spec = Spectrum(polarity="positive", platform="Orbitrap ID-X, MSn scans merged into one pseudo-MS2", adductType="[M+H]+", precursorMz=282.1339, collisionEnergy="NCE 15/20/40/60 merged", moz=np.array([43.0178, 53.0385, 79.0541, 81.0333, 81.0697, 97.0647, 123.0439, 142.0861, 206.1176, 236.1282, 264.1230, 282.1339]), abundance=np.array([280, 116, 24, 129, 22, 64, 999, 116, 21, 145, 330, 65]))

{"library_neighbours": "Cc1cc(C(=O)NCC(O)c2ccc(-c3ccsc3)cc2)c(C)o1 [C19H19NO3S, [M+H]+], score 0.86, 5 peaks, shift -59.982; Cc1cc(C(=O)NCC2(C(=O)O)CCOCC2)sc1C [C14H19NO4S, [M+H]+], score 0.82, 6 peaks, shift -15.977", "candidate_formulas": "C14H19NO5 (+1.1 ppm), C15H23NS2 (-2.0 ppm), C11H20FNO6 (-3.0 ppm), C9H20ClN5O3 (+4.1 ppm), C8H20N5O4P (+4.7 ppm); 10 CHNOPSFCl formulas within 5 ppm", "formula": "C14H19NO5", "fragments": "264.1230 C14H18NO4+, 236.1282 C13H18NO3+, 123.0439 C7H7O2+, 81.0333 C5H5O+, 43.0178 C2H3O+", "groups": "carboxylic acid, amide, furan", "smiles": "Cc1cc(C(=O)NCC2(C(=O)O)CCOCC2)c(C)o1"}
